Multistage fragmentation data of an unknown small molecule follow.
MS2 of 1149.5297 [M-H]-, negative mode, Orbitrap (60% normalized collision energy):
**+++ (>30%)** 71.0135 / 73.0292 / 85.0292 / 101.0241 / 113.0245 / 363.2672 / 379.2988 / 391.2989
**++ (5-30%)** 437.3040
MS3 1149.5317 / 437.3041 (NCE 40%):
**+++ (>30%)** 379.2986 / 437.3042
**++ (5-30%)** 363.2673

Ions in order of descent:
C54H85O26-, minus C25H44O23 gives C29H41O3-
{"formula": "C54H86O26", "class": "Terpene glycosides", "smiles": "CC1OC(OC2C(CO)OC(OCC3OC(OC(=O)C45CCC6(C)C(=CCC7C8(C)CC(O)C(O)C(C)(C(=O)O)C8CCC76C)C4CC(C)(C)CC5O)C(OC4OC(CO)C(O)C(O)C4O)C(O)C3O)C(O)C2O)C(O)C(O)C1O"}
